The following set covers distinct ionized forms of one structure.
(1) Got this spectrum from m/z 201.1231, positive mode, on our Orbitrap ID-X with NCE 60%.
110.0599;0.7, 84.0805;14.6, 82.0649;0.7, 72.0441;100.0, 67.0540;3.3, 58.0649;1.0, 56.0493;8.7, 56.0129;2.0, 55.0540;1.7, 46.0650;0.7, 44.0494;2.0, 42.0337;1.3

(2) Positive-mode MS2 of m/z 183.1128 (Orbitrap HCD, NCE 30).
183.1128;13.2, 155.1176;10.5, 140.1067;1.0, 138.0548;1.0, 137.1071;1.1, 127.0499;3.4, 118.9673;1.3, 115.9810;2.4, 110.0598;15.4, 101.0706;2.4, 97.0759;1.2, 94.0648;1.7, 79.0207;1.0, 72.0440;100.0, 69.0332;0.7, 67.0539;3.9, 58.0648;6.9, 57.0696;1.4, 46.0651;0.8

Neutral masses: 200.1158 from 201.1231 as [M+H]+; 200.1161 from 183.1128 as [M+H-H2O]+.
Formula	C9H16N2O3
Fragments	from the [M+H-H2O]+ precursor, 155.1176 C8H15N2O+, 110.0598 C6H8NO+, 72.0440 C3H6NO+, 67.0539 C5H7+, 58.0648 C3H8N+
Smiles	C(=O)(N(C)C)N1CCCC(C(=O)O)C1
